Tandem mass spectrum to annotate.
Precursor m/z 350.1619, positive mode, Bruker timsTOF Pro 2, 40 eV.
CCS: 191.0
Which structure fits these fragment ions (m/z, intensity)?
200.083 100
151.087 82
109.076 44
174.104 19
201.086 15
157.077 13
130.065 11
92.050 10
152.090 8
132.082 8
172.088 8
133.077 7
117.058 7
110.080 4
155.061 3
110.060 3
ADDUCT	[M+H]+
FORMULA	C19H19N5O2
NAME	N-(4-{[(4-methyl-1-phenyl-1H-pyrazol-3-yl)carbamoyl]amino}phenyl)acetamide
SMILES	CC(=O)Nc1ccc(NC(=O)Nc2nn(-c3ccccc3)cc2C)cc1
